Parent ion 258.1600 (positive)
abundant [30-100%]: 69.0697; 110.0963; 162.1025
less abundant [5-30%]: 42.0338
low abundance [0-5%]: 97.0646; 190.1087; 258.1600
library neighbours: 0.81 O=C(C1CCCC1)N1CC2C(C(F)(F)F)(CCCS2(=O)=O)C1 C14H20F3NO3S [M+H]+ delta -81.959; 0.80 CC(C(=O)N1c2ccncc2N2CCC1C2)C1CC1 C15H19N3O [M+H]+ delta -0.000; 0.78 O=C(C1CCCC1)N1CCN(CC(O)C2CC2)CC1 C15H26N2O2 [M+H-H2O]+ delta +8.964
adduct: [M+H]+
formula: C15H19N3O
fragments: 162.1025 C9H12N3+, 110.0963 C7H12N+, 69.0697 C5H9+
rdbe: 8
smiles: CN(C(=O)C1CCCC1)c1nc2ccccc2n1C
instrument: Orbitrap ID-X
collision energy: NCE 30%
